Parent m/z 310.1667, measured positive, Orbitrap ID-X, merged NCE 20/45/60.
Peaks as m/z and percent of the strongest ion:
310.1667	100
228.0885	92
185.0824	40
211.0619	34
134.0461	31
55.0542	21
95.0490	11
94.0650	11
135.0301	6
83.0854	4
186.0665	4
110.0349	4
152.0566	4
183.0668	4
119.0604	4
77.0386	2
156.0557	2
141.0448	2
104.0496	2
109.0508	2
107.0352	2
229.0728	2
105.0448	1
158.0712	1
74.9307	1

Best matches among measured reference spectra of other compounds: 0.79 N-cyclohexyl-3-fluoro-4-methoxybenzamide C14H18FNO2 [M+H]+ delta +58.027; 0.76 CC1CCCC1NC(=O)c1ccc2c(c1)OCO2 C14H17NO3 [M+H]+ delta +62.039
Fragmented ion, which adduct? [M+H]+
Candidate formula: C17H19N5O
Output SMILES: c1nc2nc(Oc3ccccc3)nc(NC3CCCCC3)c2[nH]1
